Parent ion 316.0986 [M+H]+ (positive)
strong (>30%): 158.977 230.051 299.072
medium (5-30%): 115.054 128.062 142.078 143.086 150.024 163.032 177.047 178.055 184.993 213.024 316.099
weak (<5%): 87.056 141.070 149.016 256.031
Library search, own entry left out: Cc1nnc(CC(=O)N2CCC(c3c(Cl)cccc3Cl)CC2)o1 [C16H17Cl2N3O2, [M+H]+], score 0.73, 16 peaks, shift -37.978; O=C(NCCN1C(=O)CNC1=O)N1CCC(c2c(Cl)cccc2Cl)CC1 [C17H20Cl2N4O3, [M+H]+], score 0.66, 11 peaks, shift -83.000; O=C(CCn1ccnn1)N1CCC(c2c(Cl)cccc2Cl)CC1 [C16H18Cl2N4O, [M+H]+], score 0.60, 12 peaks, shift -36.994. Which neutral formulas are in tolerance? C11H22ClNO5S (+1.9 ppm), C14H19Cl2N3O (+2.6 ppm), C9H21N3O5S2 (-3.0 ppm), C7H16Cl2FN9 (+7.5 ppm); 54 CHNOPSFCl formulas within 10 ppm. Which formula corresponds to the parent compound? C14H19Cl2N3O. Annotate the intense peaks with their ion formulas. 299.072 C14H17Cl2N2O+, 230.051 C11H14Cl2N+, 158.977 C7H5Cl2+. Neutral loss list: H3N (ammonia) to 299.072. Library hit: N-(2-aminoethyl)-4-(2,6-dichlorophenyl)piperidine-1-carboxamide. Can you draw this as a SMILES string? C1CC(c2c(Cl)cccc2Cl)CCN1C(=O)NCCN. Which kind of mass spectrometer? Bruker timsTOF Pro 2. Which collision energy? 20/40/60 eV combined. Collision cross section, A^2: 259.3.
